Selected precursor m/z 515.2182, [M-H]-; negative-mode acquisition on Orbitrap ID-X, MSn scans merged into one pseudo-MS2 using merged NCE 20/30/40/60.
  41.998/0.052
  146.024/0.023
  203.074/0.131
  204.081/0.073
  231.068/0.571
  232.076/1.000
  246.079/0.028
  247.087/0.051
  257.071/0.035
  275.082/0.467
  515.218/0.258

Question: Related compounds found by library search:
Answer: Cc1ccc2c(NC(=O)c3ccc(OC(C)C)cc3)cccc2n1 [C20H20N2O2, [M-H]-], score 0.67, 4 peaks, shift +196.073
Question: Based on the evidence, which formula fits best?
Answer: C31H28N6O2
Question: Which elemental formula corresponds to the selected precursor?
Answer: C31H27N6O2-
Question: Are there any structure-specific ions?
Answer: 41.998 = cyanate
Question: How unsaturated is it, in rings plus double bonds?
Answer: 21
Question: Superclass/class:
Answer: Isoindolines
Question: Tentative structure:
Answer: Cn1cnc(Cn2ccc3ccc(CNCc4[nH]c5ccccc5c4C4NC(=O)c5ccc(O)cc54)cc32)c1
